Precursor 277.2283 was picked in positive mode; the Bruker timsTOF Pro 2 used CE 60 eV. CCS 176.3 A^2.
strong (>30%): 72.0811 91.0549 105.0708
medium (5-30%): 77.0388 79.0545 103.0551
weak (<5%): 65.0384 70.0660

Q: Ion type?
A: [M+H]+
Q: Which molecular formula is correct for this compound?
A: C17H28N2O
Q: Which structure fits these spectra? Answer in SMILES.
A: CCC(NC)C(=O)NC(CC(C)(C)C)c1ccccc1
Q: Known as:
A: N-(3,3-dimethyl-1-phenylbutyl)-2-(methylamino)butanamide
